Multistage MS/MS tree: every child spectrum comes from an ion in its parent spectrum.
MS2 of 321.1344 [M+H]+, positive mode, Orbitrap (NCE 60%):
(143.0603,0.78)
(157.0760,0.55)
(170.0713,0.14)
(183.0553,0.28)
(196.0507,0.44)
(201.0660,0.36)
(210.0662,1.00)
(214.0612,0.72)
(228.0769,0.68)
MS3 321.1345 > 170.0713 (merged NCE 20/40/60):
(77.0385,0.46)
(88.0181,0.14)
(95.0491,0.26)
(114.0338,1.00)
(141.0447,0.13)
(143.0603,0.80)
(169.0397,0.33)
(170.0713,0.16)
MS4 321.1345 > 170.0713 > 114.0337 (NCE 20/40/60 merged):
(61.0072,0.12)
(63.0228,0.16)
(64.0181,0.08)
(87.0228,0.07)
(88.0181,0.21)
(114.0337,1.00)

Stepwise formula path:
C18H17N4O2+ -(C8H9NO2)-> C10H8N3+ -(C2H4N2)-> C8H4N+
formula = C18H16N4O2
smiles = Cc1ccc(NC(=O)c2[nH]cnc2C(=O)Nc2ccccc2)cc1
